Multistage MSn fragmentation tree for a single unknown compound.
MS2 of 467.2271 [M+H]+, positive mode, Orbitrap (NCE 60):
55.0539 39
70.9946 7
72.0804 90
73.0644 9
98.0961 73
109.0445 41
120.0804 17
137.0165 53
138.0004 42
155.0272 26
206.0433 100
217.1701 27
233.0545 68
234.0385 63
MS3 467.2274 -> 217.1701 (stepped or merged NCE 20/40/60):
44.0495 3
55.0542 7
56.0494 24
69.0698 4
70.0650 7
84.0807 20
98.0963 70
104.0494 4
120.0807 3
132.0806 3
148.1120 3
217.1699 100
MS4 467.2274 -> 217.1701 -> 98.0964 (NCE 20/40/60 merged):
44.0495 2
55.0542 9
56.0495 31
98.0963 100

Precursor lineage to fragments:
C26H32FN4OS+ -(C12H11FN2OS)-> C14H21N2+ -(C8H9N)-> C6H12N+
Formula	C26H31FN4OS
Smiles	O=C(Cc1csc(Cc2ccc(F)cc2)n1)NCCCCN1CCN(c2ccccc2)CC1
